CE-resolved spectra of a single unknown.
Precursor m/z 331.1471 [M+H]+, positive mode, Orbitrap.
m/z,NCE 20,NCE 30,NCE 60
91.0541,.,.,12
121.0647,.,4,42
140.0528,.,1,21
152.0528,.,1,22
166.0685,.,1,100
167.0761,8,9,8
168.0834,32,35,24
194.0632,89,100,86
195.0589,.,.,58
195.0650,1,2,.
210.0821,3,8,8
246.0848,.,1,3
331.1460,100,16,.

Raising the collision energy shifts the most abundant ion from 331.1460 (C18H23N2O2S+) to 166.0685 (C9H12NS+).
Question: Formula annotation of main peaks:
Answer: 195.0589 C9H11N2OS+, 194.0632 C10H12NOS+, 168.0834 C9H14NS+, 166.0685 C9H12NS+, 152.0528 C8H10NS+, 140.0528 C7H10NS+, 121.0647 C8H9O+, 91.0541 C7H7+
Question: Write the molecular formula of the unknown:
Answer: C18H22N2O2S
Question: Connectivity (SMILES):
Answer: CCN1CCCc2cc(C(=O)NCc3cccc(OC)c3)sc21
Question: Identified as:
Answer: 7-ETHYL-N-[(3-METHOXYPHENYL)METHYL]-4H,5H,6H,7H-THIENO[2,3-B]PYRIDINE-2-CARBOXAMIDE
